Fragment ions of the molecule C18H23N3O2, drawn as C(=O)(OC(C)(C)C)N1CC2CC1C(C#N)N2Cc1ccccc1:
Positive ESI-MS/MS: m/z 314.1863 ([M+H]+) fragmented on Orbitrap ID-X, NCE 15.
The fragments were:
m/e | 57.0698 | 91.0542 | 141.0657 | 158.0964 | 187.1229 | 214.1340 | 231.1129 | 258.1239 | 314.1866
relative abundance | 7 | 11 | 37 | 3 | 11 | 4 | 100 | 57 | 7
label | C4H9+ | C7H7+ | - | C11H12N+ | C12H15N2+ | C13H16N3+ | C13H15N2O2+ | C14H16N3O2+ | C18H24N3O2+
